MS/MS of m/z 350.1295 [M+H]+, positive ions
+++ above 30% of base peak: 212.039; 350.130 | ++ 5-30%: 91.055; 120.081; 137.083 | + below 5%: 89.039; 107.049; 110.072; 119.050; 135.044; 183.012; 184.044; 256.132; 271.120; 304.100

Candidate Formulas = C9H18F3N5O6 (+3.7 ppm), C15H19N5O3S (+3.9 ppm), C18H21FNO3P (-6.0 ppm), C11H23F3N3O2PS (+6.2 ppm); 76 CHNOPSFCl formulas within 10 ppm
Formula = C15H19N5O3S
Fragments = 212.039 C9H10NO3S+, 137.083 C6H9N4+, 120.081 C8H10N+
Smiles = CNS(=O)(=O)c1ccc(C)c(C(=O)N2CCn3c(C)nnc3C2)c1
Instrument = Bruker timsTOF Pro 2
Collision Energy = 20/40/60 eV combined
Ccs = 176.7
